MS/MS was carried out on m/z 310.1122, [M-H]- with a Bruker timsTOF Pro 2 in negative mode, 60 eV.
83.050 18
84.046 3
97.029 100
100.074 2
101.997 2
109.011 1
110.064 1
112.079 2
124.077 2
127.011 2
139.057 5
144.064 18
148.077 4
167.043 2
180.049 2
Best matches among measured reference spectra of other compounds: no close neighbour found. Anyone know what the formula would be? C15H21NO4S. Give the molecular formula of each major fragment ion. 148.077 C9H10NO-; 139.057 C8H11S-; 97.029 C5H5O2-; 84.046 C4H6NO-; 83.050 C5H7O-. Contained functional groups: carboxylic acid, amide, thiophene. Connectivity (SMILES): Cc1ccc(CCCC(=O)NC2(CC(=O)O)CCOC2)s1. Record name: 2-{3-[4-(5-methylthiophen-2-yl)butanamido]oxolan-3-yl}acetic acid.
